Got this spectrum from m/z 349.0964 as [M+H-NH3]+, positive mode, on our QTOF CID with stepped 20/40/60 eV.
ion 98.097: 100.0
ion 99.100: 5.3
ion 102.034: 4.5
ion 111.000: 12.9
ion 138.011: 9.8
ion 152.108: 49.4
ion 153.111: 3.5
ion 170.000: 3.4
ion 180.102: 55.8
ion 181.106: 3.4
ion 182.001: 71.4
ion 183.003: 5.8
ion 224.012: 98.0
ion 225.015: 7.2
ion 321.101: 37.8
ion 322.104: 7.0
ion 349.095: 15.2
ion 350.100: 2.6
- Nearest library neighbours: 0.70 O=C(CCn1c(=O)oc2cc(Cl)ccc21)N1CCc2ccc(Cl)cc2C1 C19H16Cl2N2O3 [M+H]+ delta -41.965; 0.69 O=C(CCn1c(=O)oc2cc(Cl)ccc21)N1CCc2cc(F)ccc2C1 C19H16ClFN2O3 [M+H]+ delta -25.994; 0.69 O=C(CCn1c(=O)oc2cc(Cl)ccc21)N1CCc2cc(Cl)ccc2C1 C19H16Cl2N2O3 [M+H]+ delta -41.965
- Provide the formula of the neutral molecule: C17H20ClN3O4
- Fragment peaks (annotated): 224.012 C10H7ClNO3+; 182.001 C8H5ClNO2+; 180.102 C10H14NO2+; 152.108 C9H14NO+; 98.097 C6H12N+
- Inferred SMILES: c1(Cl)ccc2c(c1)oc(=O)n2CCC(=O)N(C)C1(C(N)=O)CCCC1
